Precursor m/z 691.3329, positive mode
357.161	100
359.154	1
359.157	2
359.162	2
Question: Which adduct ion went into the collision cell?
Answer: [2M+Na]+
Question: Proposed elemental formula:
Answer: C18H26N2O2S
Question: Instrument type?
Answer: Bruker timsTOF Pro 2
Question: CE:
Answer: 20 eV
Question: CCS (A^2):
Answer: 255.5
